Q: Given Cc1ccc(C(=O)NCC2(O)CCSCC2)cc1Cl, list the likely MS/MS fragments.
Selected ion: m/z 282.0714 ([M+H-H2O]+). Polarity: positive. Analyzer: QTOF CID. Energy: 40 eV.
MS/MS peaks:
77.039 : 7 (C6H5+) | 79.055 : 9 (C6H7+) | 85.011 : 5 (C4H5S+) | 89.039 : 4 (C7H5+) | 113.043 : 11 (C6H9S+) | 125.016 : 61 (C7H6Cl+) | 153.011 : 100 (C8H6ClO+)
